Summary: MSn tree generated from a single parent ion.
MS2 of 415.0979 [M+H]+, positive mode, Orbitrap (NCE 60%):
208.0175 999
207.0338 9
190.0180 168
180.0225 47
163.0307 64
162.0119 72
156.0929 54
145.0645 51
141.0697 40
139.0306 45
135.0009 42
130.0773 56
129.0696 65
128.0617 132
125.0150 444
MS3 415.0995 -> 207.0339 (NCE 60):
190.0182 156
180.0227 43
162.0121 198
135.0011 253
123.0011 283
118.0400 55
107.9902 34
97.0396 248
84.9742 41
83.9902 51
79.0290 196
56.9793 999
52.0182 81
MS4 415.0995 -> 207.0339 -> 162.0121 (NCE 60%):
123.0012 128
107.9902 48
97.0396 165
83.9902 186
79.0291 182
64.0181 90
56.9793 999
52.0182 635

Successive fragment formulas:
C20H20ClN4O2S+ -(C12H13ClO)-> C8H7N4OS+ -(CH3NO)-> C7H4N3S+
1. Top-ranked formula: C20H19ClN4O2S
2. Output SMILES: O=C(NCC1(c2cccc(Cl)c2)CCOCC1)c1csc(-c2cnccn2)n1
